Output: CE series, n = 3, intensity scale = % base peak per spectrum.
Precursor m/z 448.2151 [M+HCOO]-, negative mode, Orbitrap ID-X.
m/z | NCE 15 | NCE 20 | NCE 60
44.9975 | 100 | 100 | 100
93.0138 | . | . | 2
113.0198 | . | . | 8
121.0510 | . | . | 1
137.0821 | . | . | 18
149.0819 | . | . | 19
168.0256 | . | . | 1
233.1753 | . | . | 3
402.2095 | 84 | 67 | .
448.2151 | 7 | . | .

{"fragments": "402.2095 C21H26F2N5O-", "formula": "C21H27F2N5O", "smiles": "CCNc1cc(N2CCCC(CCC(=O)NCc3cc(F)cc(F)c3)C2)ncn1"}
